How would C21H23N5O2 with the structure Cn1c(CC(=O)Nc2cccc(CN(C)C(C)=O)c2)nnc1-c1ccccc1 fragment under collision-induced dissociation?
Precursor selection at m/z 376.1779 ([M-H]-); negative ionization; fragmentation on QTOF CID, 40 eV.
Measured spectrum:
```
157.065:100
170.073:6 "C10H8N3-"
172.088:14 "C10H10N3-"
```
Collision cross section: 213.8
